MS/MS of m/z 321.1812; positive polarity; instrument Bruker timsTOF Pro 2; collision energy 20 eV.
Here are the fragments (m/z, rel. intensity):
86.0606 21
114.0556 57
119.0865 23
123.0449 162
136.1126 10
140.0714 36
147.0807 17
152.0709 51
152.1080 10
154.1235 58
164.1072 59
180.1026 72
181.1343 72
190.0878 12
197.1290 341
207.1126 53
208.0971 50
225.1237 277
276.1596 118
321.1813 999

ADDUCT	[M+H]+
FORMULA	C17H24N2O4
PRECURSOR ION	C17H25N2O4+
FRAGMENTS	276.1596 C16H22NO3+; 225.1237 C11H17N2O3+; 197.1290 C10H17N2O2+; 181.1343 C10H17N2O+; 123.0449 C7H7O2+
SMILES	CCc1ccoc1C(=O)N1CCC(C2CCC(C(N)=O)O2)CC1
